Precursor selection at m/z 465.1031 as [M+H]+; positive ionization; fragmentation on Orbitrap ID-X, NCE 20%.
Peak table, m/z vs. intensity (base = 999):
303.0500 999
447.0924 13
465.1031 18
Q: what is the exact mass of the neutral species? 464.0955. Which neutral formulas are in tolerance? C21H20O12 (+0.7 ppm), C23H15ClF2N6O (-1.2 ppm), C34H12N2O (+1.9 ppm), C18H12N10O6 (+3.7 ppm), C11H25F4N4O5PS2 (+3.9 ppm); 207 CHNOPSFCl formulas within 5 ppm. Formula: C21H20O12. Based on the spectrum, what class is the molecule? Phenylpropanoids and polyketides / Flavonoids. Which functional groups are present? phenol, alcohol, glycoside, benzene ring. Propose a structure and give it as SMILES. O=c1cc(-c2ccc(O)c(O)c2)oc2cc(OC3OC(CO)C(O)C(O)C3O)c(O)c(O)c12. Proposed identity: 6-Hydroxyluteolin 7-glucoside.
